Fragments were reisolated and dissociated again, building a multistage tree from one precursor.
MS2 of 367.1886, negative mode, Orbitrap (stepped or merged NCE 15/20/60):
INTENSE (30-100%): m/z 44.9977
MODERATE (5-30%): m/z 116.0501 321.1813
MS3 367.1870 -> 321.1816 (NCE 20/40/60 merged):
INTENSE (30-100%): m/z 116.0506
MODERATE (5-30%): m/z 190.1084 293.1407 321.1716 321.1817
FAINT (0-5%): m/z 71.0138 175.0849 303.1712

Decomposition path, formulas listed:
C18H27N2O6- -(CH2O2)-> C17H25N2O4-
Adduct	[M+HCOO]-
Formula	C17H26N2O4
Name	1-[(2-HYDROXY-3-METHOXYPROPYL)(2-HYDROXYETHYL)AMINO]-3-(1H-INDOL-1-YL)PROPAN-2-OL
Smiles	COCC(O)CN(CCO)CC(O)Cn1ccc2ccccc21
